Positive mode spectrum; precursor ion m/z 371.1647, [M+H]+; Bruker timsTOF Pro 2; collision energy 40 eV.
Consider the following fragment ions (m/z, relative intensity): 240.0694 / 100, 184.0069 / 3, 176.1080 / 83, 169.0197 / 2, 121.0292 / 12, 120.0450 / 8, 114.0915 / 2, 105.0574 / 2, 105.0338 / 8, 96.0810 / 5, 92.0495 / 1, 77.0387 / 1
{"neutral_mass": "370.1562", "fragments": "240.0694 C11H14NO3S+; 176.1080 C11H14NO+; 121.0292 C7H5O2+; 120.0450 C7H6NO+; 105.0338 C7H5O+", "diagnostic_ions": "105.0338 = benzoyl", "formula": "C17H26N2O5S", "rdbe": "6", "groups": "amide, alcohol, sulfonamide, benzene ring, piperidine", "smiles": "CC(C)CNS(=O)(=O)c1ccc(C(=O)N2CCC(CO)C(O)C2)cc1"}
